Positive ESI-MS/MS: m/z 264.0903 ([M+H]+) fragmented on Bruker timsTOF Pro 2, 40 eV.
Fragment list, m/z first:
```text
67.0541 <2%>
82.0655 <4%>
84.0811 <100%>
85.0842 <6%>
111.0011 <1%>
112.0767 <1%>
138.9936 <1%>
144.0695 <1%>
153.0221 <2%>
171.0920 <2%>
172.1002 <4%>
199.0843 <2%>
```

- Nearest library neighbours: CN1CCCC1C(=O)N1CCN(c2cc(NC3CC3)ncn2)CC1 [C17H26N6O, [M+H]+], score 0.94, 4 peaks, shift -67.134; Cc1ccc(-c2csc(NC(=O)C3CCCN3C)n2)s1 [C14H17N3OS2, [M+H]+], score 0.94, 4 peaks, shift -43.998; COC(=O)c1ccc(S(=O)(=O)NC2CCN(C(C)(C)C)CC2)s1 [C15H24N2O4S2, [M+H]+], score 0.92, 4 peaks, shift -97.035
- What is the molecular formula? C13H14ClN3O
- Identify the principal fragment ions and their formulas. 172.1002 C11H12N2+; 84.0811 C5H10N+; 82.0655 C5H8N+
- Tentative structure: Clc1ccc(-c2noc(C3CCCNC3)n2)cc1
